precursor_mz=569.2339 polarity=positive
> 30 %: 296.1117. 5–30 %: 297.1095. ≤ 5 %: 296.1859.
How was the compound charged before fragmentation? [2M+Na]+. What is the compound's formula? C13H15N5O2. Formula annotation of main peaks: 296.1117 C13H15N5NaO2+. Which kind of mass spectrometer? Bruker timsTOF Pro 2. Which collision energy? 20/40/60 eV combined. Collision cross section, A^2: 225.2.
